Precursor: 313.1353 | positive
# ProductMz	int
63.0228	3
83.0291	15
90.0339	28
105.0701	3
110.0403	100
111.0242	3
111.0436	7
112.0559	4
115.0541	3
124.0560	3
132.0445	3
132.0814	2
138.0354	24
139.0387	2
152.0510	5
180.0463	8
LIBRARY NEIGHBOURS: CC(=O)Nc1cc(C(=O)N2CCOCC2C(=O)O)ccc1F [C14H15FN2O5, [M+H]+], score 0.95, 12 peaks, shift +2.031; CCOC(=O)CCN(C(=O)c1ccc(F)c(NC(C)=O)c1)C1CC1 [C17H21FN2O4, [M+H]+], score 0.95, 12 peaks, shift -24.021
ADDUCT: [M+H]+
CANDIDATE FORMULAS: C18H17FN2O2 (+2.0 ppm), C17H22ClFO2 (-3.9 ppm), C13H26ClO4P (+7.4 ppm); 39 CHNOPSFCl formulas within 10 ppm
FORMULA: C18H17FN2O2
PRECURSOR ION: C18H18FN2O2+
FRAGMENTS: 138.0354 C7H5FNO+, 110.0403 C6H5FN+, 90.0339 C6H4N+
SMILES: CC(=O)Nc1cc(C(=O)Nc2ccc3c(c2)CCC3)ccc1F
INSTRUMENT: Bruker timsTOF Pro 2
COLLISION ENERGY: 60 eV
CCS: 178.7
